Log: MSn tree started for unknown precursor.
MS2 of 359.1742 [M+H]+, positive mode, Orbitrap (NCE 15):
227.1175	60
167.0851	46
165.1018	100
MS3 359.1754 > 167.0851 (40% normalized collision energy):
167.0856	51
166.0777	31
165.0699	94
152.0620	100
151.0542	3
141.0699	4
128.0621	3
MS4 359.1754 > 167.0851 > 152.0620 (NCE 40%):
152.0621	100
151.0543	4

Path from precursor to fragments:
C23H23N2O2+ -(C10H12N2O2)-> C13H11+ -(CH3)-> C12H8+
{"formula": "C23H22N2O2", "class": "Benzene and substituted derivatives / Diphenylmethanes", "name": "N'-(2,2-diphenylacetyl)-3-phenylpropanehydrazide", "smiles": "O=C(CCc1ccccc1)NNC(=O)C(c1ccccc1)c1ccccc1"}
